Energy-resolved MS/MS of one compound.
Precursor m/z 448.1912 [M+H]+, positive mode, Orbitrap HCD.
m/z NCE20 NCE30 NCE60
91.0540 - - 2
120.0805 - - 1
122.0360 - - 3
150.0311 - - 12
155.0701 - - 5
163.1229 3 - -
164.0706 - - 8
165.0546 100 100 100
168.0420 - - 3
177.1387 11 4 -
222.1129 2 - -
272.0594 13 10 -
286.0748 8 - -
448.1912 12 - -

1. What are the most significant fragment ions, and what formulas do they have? 272.0594 C11H14NO5S+; 177.1387 C11H17N2+; 165.0546 C9H9O3+; 150.0311 C8H6O3+
2. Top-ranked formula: C22H29N3O5S
3. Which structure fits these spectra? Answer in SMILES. COc1cccc(OC)c1C(=O)NCCS(=O)(=O)N1CCN(Cc2ccccc2)CC1
